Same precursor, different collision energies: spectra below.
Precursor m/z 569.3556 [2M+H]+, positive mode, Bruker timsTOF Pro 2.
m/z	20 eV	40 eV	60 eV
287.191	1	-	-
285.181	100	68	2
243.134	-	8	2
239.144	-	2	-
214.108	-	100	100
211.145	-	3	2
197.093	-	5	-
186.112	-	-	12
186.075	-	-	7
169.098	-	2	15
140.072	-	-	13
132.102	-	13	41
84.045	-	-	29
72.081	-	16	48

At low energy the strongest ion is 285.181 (C14H25N2O4+), but at high energy 214.108 (C10H16NO4+) outgrows it.
Q: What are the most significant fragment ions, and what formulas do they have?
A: 285.181 C14H25N2O4+; 214.108 C10H16NO4+; 186.112 C9H16NO3+; 169.098 C8H13N2O2+; 140.072 C7H10NO2+; 132.102 C6H14NO2+; 84.045 C4H6NO+; 72.081 C4H10N+
Q: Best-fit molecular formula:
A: C14H24N2O4
Q: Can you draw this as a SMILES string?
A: CCOC(=O)CN(CC)C(=O)C1CC(=O)N(C(C)C)C1
